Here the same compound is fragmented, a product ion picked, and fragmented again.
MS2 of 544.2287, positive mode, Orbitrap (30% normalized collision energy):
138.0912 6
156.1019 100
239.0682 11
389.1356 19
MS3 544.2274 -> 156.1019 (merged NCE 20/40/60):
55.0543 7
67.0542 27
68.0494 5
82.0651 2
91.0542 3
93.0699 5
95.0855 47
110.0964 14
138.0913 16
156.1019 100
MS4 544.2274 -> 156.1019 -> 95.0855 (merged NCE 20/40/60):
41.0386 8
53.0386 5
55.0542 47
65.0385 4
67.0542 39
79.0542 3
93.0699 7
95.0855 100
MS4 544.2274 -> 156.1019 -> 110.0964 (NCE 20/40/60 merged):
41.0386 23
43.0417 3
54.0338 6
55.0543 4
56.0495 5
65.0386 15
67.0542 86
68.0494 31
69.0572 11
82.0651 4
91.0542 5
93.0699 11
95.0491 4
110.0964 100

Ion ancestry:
C28H32F6NO3+ -(C20H18F6O)-> C8H14NO2+ -(CH3NO2)-> C7H11+
C28H32F6NO3+ -(C20H18F6O)-> C8H14NO2+ -(CH2O2)-> C7H12N+
What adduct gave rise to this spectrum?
[M+H]+
Q: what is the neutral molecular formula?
C28H31F6NO3
Structural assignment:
CC(c1ccc2ccc(OC3CCC(C(F)(F)F)CC3)c(C(F)(F)F)c2c1)N1C2CCC1CC(C(=O)O)C2
State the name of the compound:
Autotaxin modulator 1
